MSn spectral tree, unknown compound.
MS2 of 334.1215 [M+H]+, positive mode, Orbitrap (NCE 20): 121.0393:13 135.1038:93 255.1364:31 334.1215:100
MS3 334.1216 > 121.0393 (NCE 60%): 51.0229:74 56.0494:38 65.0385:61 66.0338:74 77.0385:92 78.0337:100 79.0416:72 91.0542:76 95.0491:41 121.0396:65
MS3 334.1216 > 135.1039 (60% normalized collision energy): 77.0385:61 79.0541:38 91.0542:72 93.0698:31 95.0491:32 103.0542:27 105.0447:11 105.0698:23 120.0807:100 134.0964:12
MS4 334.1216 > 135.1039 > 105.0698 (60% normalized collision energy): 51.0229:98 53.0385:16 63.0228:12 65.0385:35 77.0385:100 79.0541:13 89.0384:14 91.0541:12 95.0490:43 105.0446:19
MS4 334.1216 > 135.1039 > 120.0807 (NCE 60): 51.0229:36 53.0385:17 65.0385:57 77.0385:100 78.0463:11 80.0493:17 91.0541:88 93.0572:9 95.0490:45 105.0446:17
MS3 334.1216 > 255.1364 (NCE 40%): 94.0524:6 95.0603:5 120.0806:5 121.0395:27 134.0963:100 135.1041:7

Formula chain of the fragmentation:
C16H20N3O3S+ -(C10H15NO2S)-> C6H5N2O+
C16H20N3O3S+ -(C7H7N2O3S)-> C9H13N+ -(CH4N)-> C8H9+
C16H20N3O3S+ -(C7H7N2O3S)-> C9H13N+ -(CH3)-> C8H10N+
C16H20N3O3S+ -(CH3O2S)-> C15H17N3O+
{"formula": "C16H19N3O3S", "smiles": "Cc1ccc(C)c(N(CC(=O)Nc2cccnc2)S(C)(=O)=O)c1", "name": "2-[2,5-dimethyl(methylsulfonyl)anilino]-N-(3-pyridinyl)acetamide"}
